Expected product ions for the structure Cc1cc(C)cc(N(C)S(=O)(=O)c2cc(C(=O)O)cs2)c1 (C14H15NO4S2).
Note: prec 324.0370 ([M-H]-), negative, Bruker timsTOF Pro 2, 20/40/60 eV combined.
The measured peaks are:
# Product m/z, INTENSITY, Ion
80.980, 10, C4HS-
134.097, 100, C9H12N-
198.059, 31, C9H12NO2S-
Collision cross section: 244.9
